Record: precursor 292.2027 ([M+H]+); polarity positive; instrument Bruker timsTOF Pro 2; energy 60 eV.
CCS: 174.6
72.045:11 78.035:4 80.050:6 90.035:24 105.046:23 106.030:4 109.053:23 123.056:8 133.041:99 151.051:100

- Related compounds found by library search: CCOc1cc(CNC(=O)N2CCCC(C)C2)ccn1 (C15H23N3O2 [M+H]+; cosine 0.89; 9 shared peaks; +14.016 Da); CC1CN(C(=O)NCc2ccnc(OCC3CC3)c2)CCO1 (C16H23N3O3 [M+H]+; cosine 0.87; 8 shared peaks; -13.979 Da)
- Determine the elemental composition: C16H25N3O2
- What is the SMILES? CC1CCC(Oc2cc(CNC(=O)N(C)C)ccn2)CC1
